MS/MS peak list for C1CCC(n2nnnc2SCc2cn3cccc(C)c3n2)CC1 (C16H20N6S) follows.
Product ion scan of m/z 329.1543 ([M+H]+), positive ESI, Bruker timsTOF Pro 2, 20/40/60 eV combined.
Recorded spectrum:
<5% | 301.1492
5-30% | 92.0502, 119.0614, 133.0771, 329.1546
>30% | 145.0771, 177.0496
